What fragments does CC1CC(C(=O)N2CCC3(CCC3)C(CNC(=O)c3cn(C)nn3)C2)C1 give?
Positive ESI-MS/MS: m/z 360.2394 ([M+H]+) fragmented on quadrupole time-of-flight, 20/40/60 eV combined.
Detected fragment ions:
113.0713   0.157, 138.1283   0.427 "C9H16N+", 233.2016   0.672 "C15H25N2+", 234.1956   0.225, 246.1718   0.227 "C13H20N5+", 264.1820   0.362 "C13H22N5O+", 332.2340   0.185, 360.2400   1.000 "C19H30N5O2+"
CCS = 191.9
